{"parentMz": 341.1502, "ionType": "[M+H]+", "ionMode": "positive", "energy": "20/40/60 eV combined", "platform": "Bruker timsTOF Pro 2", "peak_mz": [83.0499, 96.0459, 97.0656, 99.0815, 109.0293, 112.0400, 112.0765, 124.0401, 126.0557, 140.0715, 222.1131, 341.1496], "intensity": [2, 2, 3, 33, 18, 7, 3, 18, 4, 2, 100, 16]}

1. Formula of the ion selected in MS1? C19H21N2O4+
2. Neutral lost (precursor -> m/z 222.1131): C7H5NO
3. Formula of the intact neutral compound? C19H20N2O4
4. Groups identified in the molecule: amide, nitrile, benzene ring, furan
5. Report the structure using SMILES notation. o1ccc(COc2cccc(C#N)c2)c1C(=O)NC(C)C1CCCO1
